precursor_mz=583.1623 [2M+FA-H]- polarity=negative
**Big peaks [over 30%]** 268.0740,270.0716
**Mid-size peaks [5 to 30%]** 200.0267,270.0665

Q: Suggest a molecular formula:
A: C13H16ClNO3
Q: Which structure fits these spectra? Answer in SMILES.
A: CC(C)C(=O)N(CC(=O)O)Cc1ccc(Cl)cc1
Q: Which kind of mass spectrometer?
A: Bruker timsTOF Pro 2
Q: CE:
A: stepped 20/40 eV
Q: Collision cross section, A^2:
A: 240.9
